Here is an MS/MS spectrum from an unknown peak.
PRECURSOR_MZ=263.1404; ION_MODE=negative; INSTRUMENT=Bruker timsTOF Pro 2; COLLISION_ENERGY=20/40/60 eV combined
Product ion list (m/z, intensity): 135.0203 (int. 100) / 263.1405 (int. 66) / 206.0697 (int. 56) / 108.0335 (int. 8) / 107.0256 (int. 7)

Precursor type [M-H]-; M(neutral) = 263.1404 + 1.0073 = 264.1477 Da.
Entry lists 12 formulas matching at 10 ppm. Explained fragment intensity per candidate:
C14H20N2O3 +1.1 ppm, 100%
C7H20N8OS -1.5 ppm, 37%
C9H21ClN6O +4.3 ppm, 96%
C7H17FN8O2 +6.9 ppm, 37%
C14H23ClF2 +7.7 ppm, 33%
C14H20N2O3 accounts for the largest share of fragment intensity and is selected (+1.1 ppm, RDBE 6).
Diagnostic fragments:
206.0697 C10H10N2O3-, loss of C4H9
135.0203 C6H3N2O2-, loss of C8H16O
108.0335 C5H4N2O-, loss of C9H15O2
107.0256 C5H3N2O-, loss of C9H16O2
Parts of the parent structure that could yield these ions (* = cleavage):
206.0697 *Oc1ccc(NC(=O)C2CCOC2)cn1
135.0203 *Oc1ccc(NC(*)=O)cn1
108.0335 *Nc1ccc(O*)nc1
107.0256 *Nc1ccc(O*)nc1
In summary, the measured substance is N(C(=O)C1CCOC1)c1ccc(OCC(C)C)nc1, of composition C14H20N2O3.
